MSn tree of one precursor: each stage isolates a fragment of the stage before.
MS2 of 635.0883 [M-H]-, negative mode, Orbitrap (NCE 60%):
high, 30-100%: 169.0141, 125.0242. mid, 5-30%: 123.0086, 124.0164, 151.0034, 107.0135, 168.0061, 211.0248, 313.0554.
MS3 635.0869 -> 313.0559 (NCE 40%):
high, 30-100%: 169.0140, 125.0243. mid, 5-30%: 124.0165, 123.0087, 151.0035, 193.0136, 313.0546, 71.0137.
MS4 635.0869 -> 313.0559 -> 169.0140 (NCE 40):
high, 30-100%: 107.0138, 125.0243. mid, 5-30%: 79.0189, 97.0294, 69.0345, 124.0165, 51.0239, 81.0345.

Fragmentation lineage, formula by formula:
C27H23O18- -(C14H10O9)-> C13H13O9- -(C6H8O4)-> C7H5O5-
Which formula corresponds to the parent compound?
C27H24O18
Which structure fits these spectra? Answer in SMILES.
O=C(OCC1OC(OC(=O)c2cc(O)c(O)c(O)c2)C(OC(=O)c2cc(O)c(O)c(O)c2)C(O)C1O)c1cc(O)c(O)c(O)c1
What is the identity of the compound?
1,2,6-Trigalloylglucose
